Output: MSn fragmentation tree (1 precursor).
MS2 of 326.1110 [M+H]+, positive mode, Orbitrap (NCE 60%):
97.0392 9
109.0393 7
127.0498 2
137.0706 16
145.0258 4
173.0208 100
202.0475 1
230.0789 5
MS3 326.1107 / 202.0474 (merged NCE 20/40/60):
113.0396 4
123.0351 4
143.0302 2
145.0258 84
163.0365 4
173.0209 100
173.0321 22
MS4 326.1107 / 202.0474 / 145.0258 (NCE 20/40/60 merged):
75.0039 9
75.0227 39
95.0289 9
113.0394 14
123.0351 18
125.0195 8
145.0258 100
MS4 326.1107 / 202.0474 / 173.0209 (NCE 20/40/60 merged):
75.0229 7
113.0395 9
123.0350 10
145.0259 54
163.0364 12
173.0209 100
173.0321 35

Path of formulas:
C15H15F3N3O2+, minus C6H8N2O gives C9H7F3NO+, minus C2H3NO gives C7H4F3+
C15H15F3N3O2+, minus C6H8N2O gives C9H7F3NO+, minus CH3N gives C8H4F3O+
Formula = C15H14F3N3O2
Smiles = C(CCn1ncccc1=O)NC(=O)c1ccc(C(F)(F)F)cc1
